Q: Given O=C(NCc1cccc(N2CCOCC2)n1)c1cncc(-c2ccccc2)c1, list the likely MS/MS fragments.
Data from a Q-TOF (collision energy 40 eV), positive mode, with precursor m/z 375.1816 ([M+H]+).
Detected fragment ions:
106.0655 10.1% / 120.0684 4.6% = C7H8N2+ / 121.0763 3.1% = C7H9N2+ / 127.0546 10.0% / 132.0687 3.6% = C8H8N2+ / 133.0763 16.0% = C8H9N2+ / 134.0603 4.4% = C8H8NO+ / 134.0839 8.4% = C8H10N2+ / 147.0919 7.8% = C9H11N2+ / 149.0715 3.6% = C8H9N2O+ / 149.1075 3.1% = C9H13N2+ / 154.0656 100.0% = C11H8N+ / 159.0919 3.1% = C10H11N2+ / 177.1028 91.5% = C10H13N2O+ / 182.0605 82.3% = C12H8NO+ / 375.1822 14.3% = C22H23N4O2+
